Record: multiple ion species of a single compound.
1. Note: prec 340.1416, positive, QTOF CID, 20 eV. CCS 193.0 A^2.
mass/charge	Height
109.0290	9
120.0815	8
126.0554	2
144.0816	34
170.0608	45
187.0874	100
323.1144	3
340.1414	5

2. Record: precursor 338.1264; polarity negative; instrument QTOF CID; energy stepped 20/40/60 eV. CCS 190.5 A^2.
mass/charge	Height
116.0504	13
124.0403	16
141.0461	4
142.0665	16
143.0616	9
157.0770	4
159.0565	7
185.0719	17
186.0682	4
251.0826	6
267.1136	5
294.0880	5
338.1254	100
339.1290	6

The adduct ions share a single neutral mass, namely 339.1343 from 340.1416 as [M+H]+, 339.1337 from 338.1264 as [M-H]-.
Question: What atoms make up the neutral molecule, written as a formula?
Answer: C17H17N5O3
Question: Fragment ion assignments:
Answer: from the [M+H]+ precursor, 120.0815 C8H10N+, 109.0290 C6H5O2+
Question: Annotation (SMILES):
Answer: Cc1occc1C(=O)NC(C)c1ccc(-n2cc(C(N)=O)nn2)cc1
